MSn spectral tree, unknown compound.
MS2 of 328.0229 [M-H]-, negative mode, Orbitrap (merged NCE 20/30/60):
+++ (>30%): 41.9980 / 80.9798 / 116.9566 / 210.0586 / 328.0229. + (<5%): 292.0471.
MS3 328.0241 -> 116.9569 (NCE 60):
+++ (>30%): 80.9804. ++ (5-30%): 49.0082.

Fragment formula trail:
C14H15ClNO2S2- -(C10H13NO2S)-> C4H2ClS-
Q: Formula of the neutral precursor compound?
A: C14H16ClNO2S2
Q: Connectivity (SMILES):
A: O=C(NCCC(CCO)c1cccs1)c1ccc(Cl)s1
